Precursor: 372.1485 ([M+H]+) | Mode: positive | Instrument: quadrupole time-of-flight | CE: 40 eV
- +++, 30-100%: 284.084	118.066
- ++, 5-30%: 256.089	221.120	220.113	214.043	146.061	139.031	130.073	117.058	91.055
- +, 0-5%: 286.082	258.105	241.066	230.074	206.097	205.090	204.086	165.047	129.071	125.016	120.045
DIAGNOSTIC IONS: 91.055 = benzyl/tropylium
FORMULA: C20H22ClN3O2
RDBE: 11
GROUPS: amide, aniline nitrogen, benzene ring, aryl chloride
SMILES: NC(=O)CCNC(=O)c1cccc(NC2CC(c3ccccc3Cl)C2)c1
